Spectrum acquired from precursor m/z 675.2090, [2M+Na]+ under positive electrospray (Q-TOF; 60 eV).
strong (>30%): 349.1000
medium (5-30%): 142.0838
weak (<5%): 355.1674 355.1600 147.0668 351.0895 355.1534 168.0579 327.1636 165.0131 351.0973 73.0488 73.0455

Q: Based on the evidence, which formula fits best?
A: C15H19FN2O3S
Q: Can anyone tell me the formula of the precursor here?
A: C30H38F2N4NaO6S2+
Q: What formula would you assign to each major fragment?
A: 142.0838 C5H13NNaO2+
Q: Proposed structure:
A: COCCC(CO)NC(=O)NCc1cc2cc(F)ccc2s1
